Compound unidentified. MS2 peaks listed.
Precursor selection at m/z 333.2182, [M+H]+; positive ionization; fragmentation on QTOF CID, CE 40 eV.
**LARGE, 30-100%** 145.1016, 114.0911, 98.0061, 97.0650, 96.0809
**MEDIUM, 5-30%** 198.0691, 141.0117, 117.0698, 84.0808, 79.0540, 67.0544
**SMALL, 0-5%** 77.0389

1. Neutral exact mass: 332.2100
2. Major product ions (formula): 145.1016 C11H13+, 117.0698 C9H9+, 114.0911 C6H12NO+, 97.0650 C6H9O+, 96.0809 C6H10N+, 84.0808 C5H10N+, 79.0540 C6H7+, 67.0544 C5H7+
3. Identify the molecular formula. C19H28N2O3
4. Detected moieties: methoxy; urea; benzene ring
5. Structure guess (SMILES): COC1(CNC(=O)NCC2CCCc3ccccc32)CCOCC1
